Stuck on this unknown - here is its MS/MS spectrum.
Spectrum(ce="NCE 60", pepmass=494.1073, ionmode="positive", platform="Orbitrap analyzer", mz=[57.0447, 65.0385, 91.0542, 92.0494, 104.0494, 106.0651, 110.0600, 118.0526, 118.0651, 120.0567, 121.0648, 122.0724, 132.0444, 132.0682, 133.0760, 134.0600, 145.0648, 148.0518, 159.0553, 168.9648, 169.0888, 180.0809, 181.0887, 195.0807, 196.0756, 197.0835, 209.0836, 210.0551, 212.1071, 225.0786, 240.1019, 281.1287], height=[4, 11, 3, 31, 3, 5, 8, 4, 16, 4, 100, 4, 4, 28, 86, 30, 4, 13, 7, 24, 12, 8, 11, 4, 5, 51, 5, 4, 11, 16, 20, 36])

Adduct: [M+H]+
Formula: C25H24BrN3O3
Smiles: COc1ccc(CC(=O)Nc2ccc(C(C)=NNC(=O)Cc3ccc(Br)cc3)cc2)cc1
